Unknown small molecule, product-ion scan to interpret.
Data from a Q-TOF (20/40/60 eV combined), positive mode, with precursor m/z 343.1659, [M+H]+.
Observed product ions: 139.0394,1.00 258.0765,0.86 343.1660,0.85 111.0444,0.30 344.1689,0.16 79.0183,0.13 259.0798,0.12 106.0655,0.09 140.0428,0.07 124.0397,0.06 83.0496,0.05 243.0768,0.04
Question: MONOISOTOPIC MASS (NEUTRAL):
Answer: 342.1580
Question: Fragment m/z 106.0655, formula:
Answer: C7H8N+
Question: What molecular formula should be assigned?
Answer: C19H22N2O4
Question: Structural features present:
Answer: ester; amide; methoxy; aniline nitrogen; benzene ring; furan
Question: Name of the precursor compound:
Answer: methyl 5-({[4-(cyclopentylcarbamoyl)phenyl]amino}methyl)furan-2-carboxylate
Question: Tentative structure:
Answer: c1cc(C(=O)OC)oc1CNc1ccc(C(=O)NC2CCCC2)cc1
